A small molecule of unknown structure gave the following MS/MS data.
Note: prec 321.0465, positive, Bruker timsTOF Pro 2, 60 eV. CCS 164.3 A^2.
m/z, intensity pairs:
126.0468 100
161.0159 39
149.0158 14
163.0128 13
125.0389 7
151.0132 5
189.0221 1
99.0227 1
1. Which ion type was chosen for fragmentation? [M+H]+
2. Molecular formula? C15H13ClN2O2S
3. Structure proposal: Cc1cc(C)n(S(=O)(=O)c2ccc(Cl)c3ccccc23)n1
